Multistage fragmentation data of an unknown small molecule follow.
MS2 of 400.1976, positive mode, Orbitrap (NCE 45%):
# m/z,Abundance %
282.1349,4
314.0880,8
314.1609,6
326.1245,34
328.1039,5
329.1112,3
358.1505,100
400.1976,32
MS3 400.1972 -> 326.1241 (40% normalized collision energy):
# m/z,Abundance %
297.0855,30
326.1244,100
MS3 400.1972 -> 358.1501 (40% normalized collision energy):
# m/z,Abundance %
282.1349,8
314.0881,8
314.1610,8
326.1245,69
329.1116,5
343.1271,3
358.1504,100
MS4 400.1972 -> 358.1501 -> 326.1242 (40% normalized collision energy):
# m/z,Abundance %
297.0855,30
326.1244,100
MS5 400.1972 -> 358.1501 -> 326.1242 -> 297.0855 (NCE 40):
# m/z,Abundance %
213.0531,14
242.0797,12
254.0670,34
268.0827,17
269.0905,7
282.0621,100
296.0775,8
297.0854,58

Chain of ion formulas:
C20H26N5O4+ -(C4H10O)-> C16H16N5O3+
C20H26N5O4+ -(C3H6)-> C17H20N5O4+ -(CH4O)-> C16H16N5O3+ -(C2H5)-> C14H11N5O3+
1. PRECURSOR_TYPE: [M+H]+
2. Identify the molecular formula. C20H25N5O4
3. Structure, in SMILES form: N(c1ncc2c(n1)N(C(C)C)C(CC)C(=O)N2C)c1ccc(C(=O)O)cc1OC
